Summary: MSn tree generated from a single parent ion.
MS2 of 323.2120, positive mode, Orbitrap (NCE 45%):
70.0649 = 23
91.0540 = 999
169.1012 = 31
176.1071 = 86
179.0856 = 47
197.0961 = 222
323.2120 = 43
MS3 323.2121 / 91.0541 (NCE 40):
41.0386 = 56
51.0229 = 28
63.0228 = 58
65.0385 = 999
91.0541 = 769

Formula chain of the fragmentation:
C21H27N2O+, minus C14H20N2O gives C7H7+
Adduct: [M+H]+
Formula: C21H26N2O
Smiles: c1ccc(COc2ccccc2CNC2CN3CCC2CC3)cc1
